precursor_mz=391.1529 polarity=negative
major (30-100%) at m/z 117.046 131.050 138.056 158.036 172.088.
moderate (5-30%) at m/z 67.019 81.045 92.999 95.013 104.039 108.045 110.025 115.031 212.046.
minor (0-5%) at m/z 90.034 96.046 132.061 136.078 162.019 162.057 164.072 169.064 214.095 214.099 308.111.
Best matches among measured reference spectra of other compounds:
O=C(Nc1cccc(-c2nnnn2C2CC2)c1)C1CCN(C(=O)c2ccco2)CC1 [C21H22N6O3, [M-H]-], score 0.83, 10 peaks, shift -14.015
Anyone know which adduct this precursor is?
[M-H]-
What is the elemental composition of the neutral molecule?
C20H20N6O3
Assigned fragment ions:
138.056 C7H8NO2-; 131.050 C9H7O-; 110.025 C5H4NO2-; 108.045 C6H6NO-; 95.013 C5H3O2-; 92.999 C5HO2-; 81.045 C4H5N2-; 67.019 C4H3O-
Best-matching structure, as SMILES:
O=C(Nc1cccc(-c2nnnn2C2CC2)c1)C1CCCN1C(=O)c1ccco1
Instrument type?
Bruker timsTOF Pro 2
Collision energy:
60 eV
Collision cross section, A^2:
193.4
